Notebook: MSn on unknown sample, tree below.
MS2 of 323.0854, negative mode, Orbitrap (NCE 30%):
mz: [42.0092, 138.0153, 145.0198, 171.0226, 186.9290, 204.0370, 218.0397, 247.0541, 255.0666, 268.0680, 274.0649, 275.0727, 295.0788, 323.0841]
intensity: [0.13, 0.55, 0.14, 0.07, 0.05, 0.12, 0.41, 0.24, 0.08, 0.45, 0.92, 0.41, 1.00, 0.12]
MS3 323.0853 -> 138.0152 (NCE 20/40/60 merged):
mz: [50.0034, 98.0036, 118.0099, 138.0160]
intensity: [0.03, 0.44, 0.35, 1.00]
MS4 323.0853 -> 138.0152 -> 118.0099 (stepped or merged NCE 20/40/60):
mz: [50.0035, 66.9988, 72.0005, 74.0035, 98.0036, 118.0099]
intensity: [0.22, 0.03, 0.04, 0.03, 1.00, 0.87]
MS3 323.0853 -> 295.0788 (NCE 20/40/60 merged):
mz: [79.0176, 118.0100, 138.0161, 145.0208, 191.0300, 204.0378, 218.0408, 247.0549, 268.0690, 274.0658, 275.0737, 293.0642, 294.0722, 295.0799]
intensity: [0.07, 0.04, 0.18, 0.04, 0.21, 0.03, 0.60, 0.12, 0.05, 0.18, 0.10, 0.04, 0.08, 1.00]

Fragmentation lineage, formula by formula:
C16H9F2N6- -(N2)-> C16H9F2N4-
- Which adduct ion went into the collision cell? [M-H]-
- Molecular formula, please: C16H10F2N6
- Best-matching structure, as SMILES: Fc1cc(F)cc(-c2[nH]ncc2-c2nnnn2-c2ccccc2)c1
